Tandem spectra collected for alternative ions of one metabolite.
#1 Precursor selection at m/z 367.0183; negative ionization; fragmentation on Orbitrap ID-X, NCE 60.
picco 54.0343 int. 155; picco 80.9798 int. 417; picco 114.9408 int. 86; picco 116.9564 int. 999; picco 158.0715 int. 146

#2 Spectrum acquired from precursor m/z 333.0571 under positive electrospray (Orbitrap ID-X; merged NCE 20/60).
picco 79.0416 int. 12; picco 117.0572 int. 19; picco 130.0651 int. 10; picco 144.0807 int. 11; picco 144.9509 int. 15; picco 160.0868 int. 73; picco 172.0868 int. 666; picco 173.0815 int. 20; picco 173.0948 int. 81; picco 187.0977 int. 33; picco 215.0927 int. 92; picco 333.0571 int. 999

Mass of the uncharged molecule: 332.0489 from 367.0183 as [M+Cl]-; 332.0498 from 333.0571 as [M+H]+.
1. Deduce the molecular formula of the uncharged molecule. C15H13ClN4OS
2. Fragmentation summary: from the [M+Cl]- precursor, 158.0715 C9H8N3-; 116.9564 C4H2ClS-; 114.9408 C4ClS-; 80.9798 C4HS-
3. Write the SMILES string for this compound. c1cc(C(=O)NCc2cc(-c3ccncc3)nn2C)sc1Cl
